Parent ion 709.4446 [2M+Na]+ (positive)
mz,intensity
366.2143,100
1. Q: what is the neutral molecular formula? C20H29N3O2
2. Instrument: Bruker timsTOF Pro 2
3. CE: 60 eV
4. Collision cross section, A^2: 281.7
